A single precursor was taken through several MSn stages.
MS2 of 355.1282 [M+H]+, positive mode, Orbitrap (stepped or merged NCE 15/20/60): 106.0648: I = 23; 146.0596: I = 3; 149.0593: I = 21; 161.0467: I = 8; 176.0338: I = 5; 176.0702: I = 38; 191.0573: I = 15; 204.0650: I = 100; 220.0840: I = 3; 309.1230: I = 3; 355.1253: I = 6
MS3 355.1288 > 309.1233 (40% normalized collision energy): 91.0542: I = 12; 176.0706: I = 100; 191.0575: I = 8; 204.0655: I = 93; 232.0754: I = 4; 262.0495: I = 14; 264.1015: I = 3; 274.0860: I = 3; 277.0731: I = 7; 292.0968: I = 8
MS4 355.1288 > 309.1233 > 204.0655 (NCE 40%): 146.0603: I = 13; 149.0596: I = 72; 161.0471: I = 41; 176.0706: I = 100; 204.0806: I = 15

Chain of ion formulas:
C19H19N2O5+ -(CH2O2)-> C18H17N2O3+ -(C7H7N)-> C11H10NO3+
1. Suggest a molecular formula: C19H18N2O5
2. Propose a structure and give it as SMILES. COc1ccc(OC)c2[nH]c(C(=O)NC(C(=O)O)c3ccccc3)cc12
